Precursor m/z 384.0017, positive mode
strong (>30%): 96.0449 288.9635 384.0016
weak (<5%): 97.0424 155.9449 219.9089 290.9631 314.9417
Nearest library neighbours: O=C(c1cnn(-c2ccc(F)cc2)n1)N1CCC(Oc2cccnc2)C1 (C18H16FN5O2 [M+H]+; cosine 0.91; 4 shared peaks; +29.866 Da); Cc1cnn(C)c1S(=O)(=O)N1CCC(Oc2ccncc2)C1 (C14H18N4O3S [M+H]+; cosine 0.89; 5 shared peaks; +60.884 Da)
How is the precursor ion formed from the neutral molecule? [M+H]+
Which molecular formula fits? C14H14BrN3O3S
Top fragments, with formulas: 288.9635 C9H10BrN2O2S+; 96.0449 C5H6NO+
For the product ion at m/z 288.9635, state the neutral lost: C5H5NO
Which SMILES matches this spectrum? O=S(=O)(c1cncc(Br)c1)N1CCC(Oc2ccncc2)C1
Which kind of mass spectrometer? Bruker timsTOF Pro 2
CE: 20 eV
Collision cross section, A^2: 181.8
